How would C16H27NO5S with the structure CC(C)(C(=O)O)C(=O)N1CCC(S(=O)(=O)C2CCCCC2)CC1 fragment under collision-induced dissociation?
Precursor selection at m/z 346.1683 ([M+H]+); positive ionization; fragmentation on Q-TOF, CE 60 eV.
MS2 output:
70.067 275 C4H8N+
82.065 570 C5H8N+
83.073 431 C5H9N+
83.086 984 C6H11+
84.081 979 C5H10N+
85.089 286 C5H11N+
87.046 263 C4H7O2+
103.023 195 C4H7OS+
110.061 222 C6H8NO+
110.098 391 C7H12N+
112.076 331 C6H10NO+
114.038 463 C5H8NS+
124.113 206 C8H14N+
132.048 999 C5H10NOS+
133.033 361 C5H9O2S+
138.093 320
